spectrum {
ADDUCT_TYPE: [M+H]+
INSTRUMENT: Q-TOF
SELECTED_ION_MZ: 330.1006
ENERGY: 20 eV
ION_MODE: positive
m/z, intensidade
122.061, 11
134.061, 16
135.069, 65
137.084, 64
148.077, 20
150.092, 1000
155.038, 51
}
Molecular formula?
C17H16ClN3O2
Determine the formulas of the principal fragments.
150.092 C9H12NO+
What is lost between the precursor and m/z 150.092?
C8H5ClN2O
Deduced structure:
COc1ccc(C)cc1NCc1nc(-c2cccc(Cl)c2)no1
